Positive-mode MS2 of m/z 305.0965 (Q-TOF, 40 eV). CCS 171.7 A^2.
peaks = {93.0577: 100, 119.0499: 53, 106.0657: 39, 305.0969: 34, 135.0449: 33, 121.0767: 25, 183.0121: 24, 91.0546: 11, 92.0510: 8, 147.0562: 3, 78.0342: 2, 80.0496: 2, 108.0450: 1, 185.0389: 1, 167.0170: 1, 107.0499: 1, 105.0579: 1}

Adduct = [M+H]+
Candidate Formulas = C14H21ClO3S (-2.5 ppm), C15H16N2O3S (+3.5 ppm), C10H22FO5PS (-5.7 ppm), C15H19ClF2S (+9.3 ppm); 62 CHNOPSFCl formulas within 10 ppm
Formula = C15H16N2O3S
Fragments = 183.0121 C8H7O3S+, 121.0767 C7H9N2+, 119.0499 C8H7O+, 106.0657 C7H8N+, 93.0577 C6H7N+, 92.0510 C6H6N+, 91.0546 C7H7+
Diagnostic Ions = 91.0546 = benzyl/tropylium
Smiles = c1cc2c(cc1S(=O)(=O)NCCc1cccnc1)CCO2
Name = N-[2-(pyridin-3-yl)ethyl]-2,3-dihydro-1-benzofuran-5-sulfonamide
